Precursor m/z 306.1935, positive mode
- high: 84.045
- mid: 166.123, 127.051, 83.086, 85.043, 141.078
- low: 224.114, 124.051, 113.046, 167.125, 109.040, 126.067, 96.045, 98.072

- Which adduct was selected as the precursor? [M+H]+
- Write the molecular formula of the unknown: C15H23N5O2
- Annotated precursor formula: C15H24N5O2+
- Which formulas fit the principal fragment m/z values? 224.114 C9H14N5O2+, 166.123 C10H16NO+, 141.078 C5H9N4O+, 127.051 C5H7N2O2+, 84.045 C4H6NO+, 83.086 C6H11+
- Which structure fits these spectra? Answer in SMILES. CCn1nncc1C(=O)NC1CC(=O)N(C2CCCCC2)C1
- Instrument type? Bruker timsTOF Pro 2
- Collision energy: 40 eV
- Collision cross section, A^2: 180.3
